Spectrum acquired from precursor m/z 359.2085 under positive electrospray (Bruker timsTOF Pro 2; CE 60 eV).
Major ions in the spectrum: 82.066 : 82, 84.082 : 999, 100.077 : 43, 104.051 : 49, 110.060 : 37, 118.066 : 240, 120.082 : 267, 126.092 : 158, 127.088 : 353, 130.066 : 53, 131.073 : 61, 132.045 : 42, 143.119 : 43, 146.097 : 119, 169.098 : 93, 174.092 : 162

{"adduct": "[M+H]+", "formula": "C19H26N4O3", "precursor_ion": "C19H27N4O3+", "fragments": "127.088 C6H11N2O+; 120.082 C8H10N+; 84.082 C5H10N+", "diagnostic_ions": "84.082 = tetrahydropyridinium (piperidine type)", "rdbe": "9", "groups": "amide; lactam; urea; benzene ring; piperidine", "smiles": "C(=O)(NC1CC(C)N(c2ccccc2)C1=O)N1CCCC(NC(C)=O)C1"}
